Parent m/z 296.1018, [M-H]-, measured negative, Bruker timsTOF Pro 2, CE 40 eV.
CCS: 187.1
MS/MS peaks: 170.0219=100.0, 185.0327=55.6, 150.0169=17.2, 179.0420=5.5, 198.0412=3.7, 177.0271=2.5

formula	C14H14F3N3O
fragments	198.0412 C9H5F3N2-; 185.0327 C8H4F3N2-; 179.0420 C9H5F2N2-; 170.0219 C8H3F3N-
smiles	N#Cc1ccc(NC2CCCCNC2=O)cc1C(F)(F)F
